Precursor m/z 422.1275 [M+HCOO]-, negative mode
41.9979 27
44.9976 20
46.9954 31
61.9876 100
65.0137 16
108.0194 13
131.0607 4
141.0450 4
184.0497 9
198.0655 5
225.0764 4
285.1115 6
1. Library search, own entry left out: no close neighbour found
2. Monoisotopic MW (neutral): 377.1310
3. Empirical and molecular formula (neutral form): C20H19N5OS
4. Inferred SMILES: CSc1nn(Cc2ccccc2)c(N)c1-c1nc(-c2cccc(C)c2)no1
5. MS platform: Orbitrap ID-X
6. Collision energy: NCE 60
